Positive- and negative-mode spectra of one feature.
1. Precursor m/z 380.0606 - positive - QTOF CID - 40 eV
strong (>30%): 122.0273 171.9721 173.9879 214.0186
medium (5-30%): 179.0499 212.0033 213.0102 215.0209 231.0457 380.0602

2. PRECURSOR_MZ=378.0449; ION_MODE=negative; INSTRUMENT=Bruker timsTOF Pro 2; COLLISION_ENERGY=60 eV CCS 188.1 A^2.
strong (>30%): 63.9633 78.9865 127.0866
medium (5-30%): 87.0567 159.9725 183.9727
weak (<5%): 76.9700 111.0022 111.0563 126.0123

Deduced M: 379.0533 from 380.0606 as [M+H]+; 379.0522 from 378.0449 as [M-H]-.
1. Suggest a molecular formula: C14H19Cl2N3O3S
2. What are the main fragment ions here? from the [M+H]+ precursor, 214.0186 C10H10Cl2N+; 212.0033 C10H8Cl2N+; 173.9879 C7H6Cl2N+; 171.9721 C7H4Cl2N+; 122.0273 C3H8NO2S+
3. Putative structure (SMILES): CN(CC(=O)NC1CCN(c2ccc(Cl)cc2Cl)C1)S(C)(=O)=O
